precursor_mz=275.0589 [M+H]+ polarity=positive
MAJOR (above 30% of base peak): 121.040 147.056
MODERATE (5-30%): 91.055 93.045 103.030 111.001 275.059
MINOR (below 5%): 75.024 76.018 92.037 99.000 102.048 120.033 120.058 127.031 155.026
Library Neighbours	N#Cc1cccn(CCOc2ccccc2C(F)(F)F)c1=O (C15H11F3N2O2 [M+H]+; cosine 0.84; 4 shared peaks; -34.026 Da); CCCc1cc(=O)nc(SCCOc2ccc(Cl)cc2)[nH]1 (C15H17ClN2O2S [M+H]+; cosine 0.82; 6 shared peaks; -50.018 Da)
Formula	C14H11ClN2O2
Rdbe	10
Smiles	N#Cc1cccn(CCOc2ccc(Cl)cc2)c1=O
Instrument	Bruker timsTOF Pro 2
Collision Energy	20/40/60 eV combined
Ccs	163.3
